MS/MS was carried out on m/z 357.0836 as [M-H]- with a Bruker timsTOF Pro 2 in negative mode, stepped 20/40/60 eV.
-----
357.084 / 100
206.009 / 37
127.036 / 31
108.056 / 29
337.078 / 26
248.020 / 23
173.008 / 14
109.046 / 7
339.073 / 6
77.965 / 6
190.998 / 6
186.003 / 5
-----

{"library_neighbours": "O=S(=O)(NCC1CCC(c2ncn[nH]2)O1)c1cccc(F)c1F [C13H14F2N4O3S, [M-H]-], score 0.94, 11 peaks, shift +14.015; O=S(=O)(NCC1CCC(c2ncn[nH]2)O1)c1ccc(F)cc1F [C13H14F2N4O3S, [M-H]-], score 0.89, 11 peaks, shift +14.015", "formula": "C14H16F2N4O3S", "fragments": "337.078 C14H14FN4O3S-, 248.020 C9H8F2NO3S-, 206.009 C7H6F2NO2S-, 127.036 C7H5F2-, 108.056 C5H6N3-", "neutral_losses": "FH (hydrogen fluoride) to 337.078", "smiles": "Cc1ccc(S(=O)(=O)NCC2CCC(c3ncn[nH]3)O2)c(F)c1F"}
